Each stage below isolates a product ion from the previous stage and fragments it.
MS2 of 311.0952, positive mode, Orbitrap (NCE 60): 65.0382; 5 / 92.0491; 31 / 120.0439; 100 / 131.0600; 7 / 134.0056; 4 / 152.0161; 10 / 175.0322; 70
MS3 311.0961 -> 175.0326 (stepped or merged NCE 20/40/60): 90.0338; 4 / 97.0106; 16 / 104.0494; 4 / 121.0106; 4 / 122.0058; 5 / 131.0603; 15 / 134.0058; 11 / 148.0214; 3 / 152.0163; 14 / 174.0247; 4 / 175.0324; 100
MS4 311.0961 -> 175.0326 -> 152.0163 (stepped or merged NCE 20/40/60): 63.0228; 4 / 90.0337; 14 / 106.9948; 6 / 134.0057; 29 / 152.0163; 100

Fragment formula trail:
C16H15N4OS+ -(C7H8N2O)-> C9H7N2S+
ADDUCT: [M+H]+
FORMULA: C16H14N4OS
SMILES: O=C(Cc1cccnc1)NCc1nccnc1-c1ccsc1
